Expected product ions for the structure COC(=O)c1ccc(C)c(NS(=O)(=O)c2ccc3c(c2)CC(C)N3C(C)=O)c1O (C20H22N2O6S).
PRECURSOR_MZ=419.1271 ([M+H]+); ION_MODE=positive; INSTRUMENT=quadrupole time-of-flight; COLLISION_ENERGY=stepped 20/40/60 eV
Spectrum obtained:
       m/z  Abundance Annotation
   149.048        100   C8H7NO2+
   238.054         59 C11H12NO3S+
   174.092         52  C11H12NO+
   181.074         50
   148.077         42   C9H10NO+
   387.101         20 C19H19N2O5S+
   132.082         12    C9H10N+
   121.053         11    C7H7NO+
   117.059          9
    93.058          9     C6H7N+
   190.087          7
   323.140          3
   105.071          3      C8H9+
   146.097          3   C10H12N+
   131.074          3     C9H9N+
